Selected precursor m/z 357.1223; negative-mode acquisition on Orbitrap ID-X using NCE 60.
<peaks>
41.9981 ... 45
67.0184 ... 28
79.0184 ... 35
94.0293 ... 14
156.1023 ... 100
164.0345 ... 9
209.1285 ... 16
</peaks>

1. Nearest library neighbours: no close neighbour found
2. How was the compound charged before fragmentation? [M+Cl]-
3. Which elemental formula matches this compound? C16H22N2O5
4. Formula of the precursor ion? C16H22ClN2O5-
5. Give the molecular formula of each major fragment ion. 156.1023 C8H14NO2-, 79.0184 C5H3O-, 41.9981 CNO-
6. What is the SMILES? CC(NC(=O)c1ccco1)C(=O)N1CCCC(CCC(=O)O)C1
